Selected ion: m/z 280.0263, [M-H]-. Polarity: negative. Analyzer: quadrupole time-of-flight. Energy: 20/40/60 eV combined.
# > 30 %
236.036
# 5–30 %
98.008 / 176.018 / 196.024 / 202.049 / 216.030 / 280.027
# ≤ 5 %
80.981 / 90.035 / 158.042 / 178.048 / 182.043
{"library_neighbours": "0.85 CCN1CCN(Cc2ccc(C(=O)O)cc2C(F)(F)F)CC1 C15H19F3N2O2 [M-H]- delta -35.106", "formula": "C10H10F3NO3S", "fragments": "236.036 C9H9F3NOS-; 216.030 C9H8F2NOS-; 196.024 C9H7FNOS-; 80.981 C4HS-", "smiles": "OC(=O)c1csc(NC(=O)CC(C)C(F)(F)F)c1"}
